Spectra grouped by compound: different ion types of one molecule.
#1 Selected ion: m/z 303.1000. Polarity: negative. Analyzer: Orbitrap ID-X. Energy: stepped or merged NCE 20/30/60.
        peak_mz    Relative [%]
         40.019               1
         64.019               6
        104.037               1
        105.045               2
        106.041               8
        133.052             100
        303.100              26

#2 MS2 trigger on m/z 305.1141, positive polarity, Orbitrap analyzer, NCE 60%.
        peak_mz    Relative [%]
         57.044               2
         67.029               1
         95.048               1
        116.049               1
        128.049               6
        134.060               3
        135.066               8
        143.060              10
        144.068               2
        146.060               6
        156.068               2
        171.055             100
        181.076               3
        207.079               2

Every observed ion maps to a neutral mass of 304.1073 from 303.1000 as [M-H]-, 304.1068 from 305.1141 as [M+H]+.
- Molecular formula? C16H12N6O
- Main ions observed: from the [M+H]+ precursor, 171.055 C10H7N2O+, 143.060 C9H7N2+, 135.066 C6H7N4+, 128.049 C9H6N+
- Propose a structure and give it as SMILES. Cc1nnc2ccc(C(=O)Nc3cccc4ncccc34)nn12
